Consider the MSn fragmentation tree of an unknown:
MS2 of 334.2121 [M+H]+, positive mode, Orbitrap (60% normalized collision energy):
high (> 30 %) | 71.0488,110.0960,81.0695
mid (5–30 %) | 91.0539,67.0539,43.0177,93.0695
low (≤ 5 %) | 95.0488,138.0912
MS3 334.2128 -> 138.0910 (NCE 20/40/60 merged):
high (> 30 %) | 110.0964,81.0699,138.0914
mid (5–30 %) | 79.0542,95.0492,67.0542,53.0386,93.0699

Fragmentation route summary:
C18H28N3O3+ -(C10H16N2O2)-> C8H12NO+
Write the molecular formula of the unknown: C18H27N3O3
Connectivity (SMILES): CC(C)c1noc(C23CCCC2CN(CC2(CC(=O)O)CC2)C3)n1
